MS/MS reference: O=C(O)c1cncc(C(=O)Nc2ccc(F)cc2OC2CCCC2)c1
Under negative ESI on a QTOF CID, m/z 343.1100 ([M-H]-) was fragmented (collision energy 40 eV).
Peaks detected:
tall [over 30%]	152.0151 [C7H3FNO2-]; 231.0581 [C12H8FN2O2-]
medium [5 to 30%]	213.0476 [C12H6FN2O-]; 230.0505 [C12H7FN2O2-]; 119.0245 [C6H3N2O-]
short [up to 5%]	229.0416 [C12H6FN2O2-]; 136.0203 [C7H3FNO-]; 125.0273
